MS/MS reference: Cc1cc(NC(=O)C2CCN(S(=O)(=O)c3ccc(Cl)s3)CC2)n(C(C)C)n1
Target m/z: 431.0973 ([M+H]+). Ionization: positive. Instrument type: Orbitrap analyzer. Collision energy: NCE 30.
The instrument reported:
98.071/100 = C4H8N3+
263.991/48 = C9H11ClNO2S2+
291.986/39 = C10H11ClNO3S2+
389.050/25 = C14H18ClN4O3S2+
431.096/18 = C17H24ClN4O3S2+
209.944/14 = C5H5ClNO2S2+
180.918/3 = C4H2ClO2S2+
271.086/3 = C10H15N4O3S+
140.118/2 = C7H14N3+
371.039/2 = C14H16ClN4O2S2+
190.121/2 = C10H14N4+
